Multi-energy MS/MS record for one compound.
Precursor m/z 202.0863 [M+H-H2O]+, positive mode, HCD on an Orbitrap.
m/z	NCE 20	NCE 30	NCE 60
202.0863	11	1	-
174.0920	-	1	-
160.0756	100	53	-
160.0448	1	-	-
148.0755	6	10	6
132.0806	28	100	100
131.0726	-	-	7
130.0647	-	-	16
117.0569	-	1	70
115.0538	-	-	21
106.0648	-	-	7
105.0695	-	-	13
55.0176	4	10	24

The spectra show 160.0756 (C10H10NO+) as the strongest signal at low energy, with 132.0806 (C9H10N+) taking its place at high energy.
Fragments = 160.0756 C10H10NO+, 148.0755 C9H10NO+, 132.0806 C9H10N+, 130.0647 C9H8N+, 117.0569 C8H7N+, 115.0538 C9H7+, 105.0695 C8H9+, 55.0176 C3H3O+
Formula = C12H13NO3
Smiles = O=C(O)CCN1C(=O)CCc2ccccc21
